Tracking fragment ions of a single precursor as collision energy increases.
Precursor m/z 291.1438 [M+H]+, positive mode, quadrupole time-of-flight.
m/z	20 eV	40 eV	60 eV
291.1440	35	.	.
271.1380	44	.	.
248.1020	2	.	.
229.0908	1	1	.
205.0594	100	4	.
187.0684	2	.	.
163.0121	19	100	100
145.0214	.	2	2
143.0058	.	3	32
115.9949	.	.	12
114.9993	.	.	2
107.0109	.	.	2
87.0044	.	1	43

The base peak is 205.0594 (C8H8F3N2O+) when the collision energy is low and 163.0121 (C5H2F3N2O+) when it is high.
Q: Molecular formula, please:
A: C12H17F3N4O
Q: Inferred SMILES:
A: CC(C)n1ncc(C(=O)N2CCNCC2)c1C(F)(F)F
